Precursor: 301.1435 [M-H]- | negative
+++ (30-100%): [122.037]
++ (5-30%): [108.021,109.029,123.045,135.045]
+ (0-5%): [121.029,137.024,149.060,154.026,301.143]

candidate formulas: C13H22F4O3 (+0.9 ppm), C9H21F3N6S (+2.4 ppm), C18H22O4 (-3.4 ppm), C9H24FN4O4P (-3.8 ppm); 13 CHNOPSFCl formulas within 5 ppm
formula: C18H22O4
precursor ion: C18H21O4-
fragments: 149.060 C9H9O2-, 135.045 C8H7O2-, 123.045 C7H7O2-, 122.037 C7H6O2-, 109.029 C6H5O2-, 108.021 C6H4O2-
class: Lignans, neolignans and related compounds > Dibenzylbutane lignans
np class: Shikimates and Phenylpropanoids > Lignans
smiles: CC(Cc1ccc(O)c(O)c1)C(C)Cc1ccc(O)c(O)c1
name: Masoprocol
main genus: Larrea
instrument: Orbitrap ID-X
collision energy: NCE 60
